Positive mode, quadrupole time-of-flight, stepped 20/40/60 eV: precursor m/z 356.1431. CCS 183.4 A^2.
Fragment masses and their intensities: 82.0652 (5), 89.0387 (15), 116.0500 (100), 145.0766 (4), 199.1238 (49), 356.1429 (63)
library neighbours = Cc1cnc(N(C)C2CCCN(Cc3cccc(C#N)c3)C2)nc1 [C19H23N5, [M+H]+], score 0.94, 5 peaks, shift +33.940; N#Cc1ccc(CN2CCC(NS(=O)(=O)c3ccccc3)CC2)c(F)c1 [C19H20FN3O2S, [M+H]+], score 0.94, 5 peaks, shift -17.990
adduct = [M+H]+
formula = C19H21N3O2S
precursor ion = C19H22N3O2S+
smiles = c1ccccc1S(=O)(=O)NC1CCN(Cc2cccc(C#N)c2)CC1
